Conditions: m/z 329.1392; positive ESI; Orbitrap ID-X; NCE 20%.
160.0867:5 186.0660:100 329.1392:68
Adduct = [M+H]+
Candidate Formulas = C20H24S2 (-0.1 ppm), C20H16N4O (-1.5 ppm), C11H22ClFN4O4 (+1.7 ppm), C19H20O5 (+2.6 ppm), C10H25N4O4PS (-4.5 ppm); 26 CHNOPSFCl formulas within 5 ppm
Formula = C20H16N4O
Precursor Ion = C20H17N4O+
Smiles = Cc1c(C(=O)Nc2ccc3ccccc3c2)cnn1-c1ccccn1
